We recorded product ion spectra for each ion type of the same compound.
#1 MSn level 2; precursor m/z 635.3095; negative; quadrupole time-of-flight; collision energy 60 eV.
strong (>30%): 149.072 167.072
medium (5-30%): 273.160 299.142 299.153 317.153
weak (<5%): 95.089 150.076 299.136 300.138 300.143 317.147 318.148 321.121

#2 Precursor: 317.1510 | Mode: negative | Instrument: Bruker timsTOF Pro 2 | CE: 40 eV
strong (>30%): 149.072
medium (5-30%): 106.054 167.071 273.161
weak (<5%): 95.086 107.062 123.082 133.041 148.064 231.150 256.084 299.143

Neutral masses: 318.1584 from 635.3095 as [2M-H]-, 318.1583 from 317.1510 as [M-H]-.
FORMULA	C17H22N2O4
FRAGMENTS	from the [M-H]- precursor, 273.161 C16H21N2O2-; 167.071 C9H11O3-; 149.072 C8H9N2O-; 106.054 C6H6N2-
NAME	1-{[(4-acetamidophenyl)carbamoyl]methyl}cyclohexane-1-carboxylic acid
SMILES	CC(=O)Nc1ccc(NC(=O)CC2(C(=O)O)CCCCC2)cc1
